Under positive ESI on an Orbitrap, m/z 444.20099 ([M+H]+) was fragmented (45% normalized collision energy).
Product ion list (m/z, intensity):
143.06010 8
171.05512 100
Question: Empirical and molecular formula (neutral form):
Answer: C23H24F3N5O
Question: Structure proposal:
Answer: CN(CC1CCN(C(=O)c2cccc(-n3cccn3)c2)CC1)c1cc(C(F)(F)F)ccn1
